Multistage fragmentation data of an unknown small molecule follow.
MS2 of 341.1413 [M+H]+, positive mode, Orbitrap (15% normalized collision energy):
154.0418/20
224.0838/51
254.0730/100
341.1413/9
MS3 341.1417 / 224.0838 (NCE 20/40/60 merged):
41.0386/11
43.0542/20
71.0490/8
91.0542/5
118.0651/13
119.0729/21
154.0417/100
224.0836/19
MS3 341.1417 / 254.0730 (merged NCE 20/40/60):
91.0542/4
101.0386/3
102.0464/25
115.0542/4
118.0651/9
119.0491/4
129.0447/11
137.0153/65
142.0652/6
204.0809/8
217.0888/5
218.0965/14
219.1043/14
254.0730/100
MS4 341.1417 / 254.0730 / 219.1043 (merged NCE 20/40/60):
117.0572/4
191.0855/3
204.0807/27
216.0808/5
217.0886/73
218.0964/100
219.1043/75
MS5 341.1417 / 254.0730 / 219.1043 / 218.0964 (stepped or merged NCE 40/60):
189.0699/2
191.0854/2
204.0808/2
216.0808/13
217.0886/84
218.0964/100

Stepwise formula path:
C20H22ClN2O+, minus C8H7N gives C12H15ClNO+
C20H22ClN2O+, minus C4H9NO gives C16H13ClN+, minus Cl gives C16H13N+, minus H gives C16H12N+
formula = C20H21ClN2O
class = Organoheterocyclic compounds > Indoles and derivatives > Indoles
smiles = CC(C)C(=O)NCC(c1ccccc1Cl)c1c[nH]c2ccccc12
name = N-[2-(2-chlorophenyl)-2-(1H-indol-3-yl)ethyl]-2-methylpropanamide
